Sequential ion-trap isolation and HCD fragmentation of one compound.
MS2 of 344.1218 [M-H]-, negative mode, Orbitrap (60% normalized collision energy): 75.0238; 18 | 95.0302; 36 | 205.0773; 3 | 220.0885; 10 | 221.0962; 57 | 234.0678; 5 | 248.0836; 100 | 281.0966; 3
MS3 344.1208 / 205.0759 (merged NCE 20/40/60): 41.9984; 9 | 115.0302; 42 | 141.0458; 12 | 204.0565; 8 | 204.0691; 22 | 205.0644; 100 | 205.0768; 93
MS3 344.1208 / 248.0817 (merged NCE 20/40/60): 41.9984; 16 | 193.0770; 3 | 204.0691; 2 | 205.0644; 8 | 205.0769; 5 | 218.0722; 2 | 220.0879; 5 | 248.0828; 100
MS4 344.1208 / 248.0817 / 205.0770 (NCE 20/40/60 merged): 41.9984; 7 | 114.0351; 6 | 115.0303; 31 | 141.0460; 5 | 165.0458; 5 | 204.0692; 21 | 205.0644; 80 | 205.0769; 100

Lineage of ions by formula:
C21H15FN3O-, minus C7H6FNO gives C14H9N2-
C21H15FN3O-, minus C6H5F gives C15H10N3O-, minus CHNO gives C14H9N2-
Based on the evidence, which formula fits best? C21H16FN3O
What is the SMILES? Cc1cc(-c2nc3ccccc3[nH]2)ccc1NC(=O)c1ccccc1F
